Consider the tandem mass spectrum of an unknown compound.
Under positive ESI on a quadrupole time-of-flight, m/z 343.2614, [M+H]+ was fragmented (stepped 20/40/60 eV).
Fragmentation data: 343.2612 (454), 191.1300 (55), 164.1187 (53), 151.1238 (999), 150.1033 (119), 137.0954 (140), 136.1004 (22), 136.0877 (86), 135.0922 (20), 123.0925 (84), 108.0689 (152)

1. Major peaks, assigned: 151.1238 C9H15N2+, 150.1033 C8H12N3+, 137.0954 C7H11N3+, 136.0877 C7H10N3+, 108.0689 C6H8N2+
2. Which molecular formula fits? C19H30N6
3. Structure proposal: CCc1nn(C)c(CC)c1CN1CCN(c2cc(C)nc(C)n2)CC1
4. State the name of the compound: 4-{4-[(3,5-diethyl-1-methyl-1H-pyrazol-4-yl)methyl]piperazin-1-yl}-2,6-dimethylpyrimidine
